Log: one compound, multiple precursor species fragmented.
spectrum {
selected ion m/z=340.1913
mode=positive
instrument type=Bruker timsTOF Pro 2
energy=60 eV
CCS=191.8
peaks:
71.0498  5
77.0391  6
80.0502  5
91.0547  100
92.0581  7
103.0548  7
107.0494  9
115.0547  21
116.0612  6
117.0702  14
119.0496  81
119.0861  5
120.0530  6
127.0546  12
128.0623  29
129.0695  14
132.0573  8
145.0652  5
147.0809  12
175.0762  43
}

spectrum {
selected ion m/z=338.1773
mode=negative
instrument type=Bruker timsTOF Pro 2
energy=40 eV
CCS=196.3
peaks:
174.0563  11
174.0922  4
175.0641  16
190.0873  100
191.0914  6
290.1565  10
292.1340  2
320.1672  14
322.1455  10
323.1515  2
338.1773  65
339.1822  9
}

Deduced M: 339.1840 from 340.1913 as [M+H]+, 339.1846 from 338.1773 as [M-H]-.
- Proposed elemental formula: C21H25NO3
- Fragment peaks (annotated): from the [M+H]+ precursor, 175.0762 C11H11O2+, 128.0623 C10H8+, 119.0496 C8H7O+, 115.0547 C9H7+, 91.0547 C7H7+
- Resolved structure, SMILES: O1CCC(c2cccc(C(=O)Nc3cc(C(C)(C)C)ccc3O)c2)C1
